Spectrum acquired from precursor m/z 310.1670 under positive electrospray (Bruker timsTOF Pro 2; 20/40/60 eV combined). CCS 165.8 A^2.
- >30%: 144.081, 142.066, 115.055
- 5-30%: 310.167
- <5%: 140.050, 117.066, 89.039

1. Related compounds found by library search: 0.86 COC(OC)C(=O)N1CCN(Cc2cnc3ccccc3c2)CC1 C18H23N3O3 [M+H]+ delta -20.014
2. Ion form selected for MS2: [M+H]+
3. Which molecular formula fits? C17H19N5O
4. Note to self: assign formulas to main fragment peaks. 144.081 C10H10N+; 142.066 C10H8N+; 140.050 C10H6N+
5. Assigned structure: c1ccc2ncc(CN3CCOC(Cn4ccnn4)C3)cc2c1
